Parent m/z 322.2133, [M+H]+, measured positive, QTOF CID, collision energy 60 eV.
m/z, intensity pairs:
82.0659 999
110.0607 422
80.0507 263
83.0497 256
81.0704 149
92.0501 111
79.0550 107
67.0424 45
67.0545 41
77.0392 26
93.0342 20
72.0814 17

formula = C17H27N3O3
groups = alcohol; tertiary amine; urea; pyrrolidine; furan
smiles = C1CCCN1C(CNC(=O)NC1CCC(O)CC1)c1ccco1
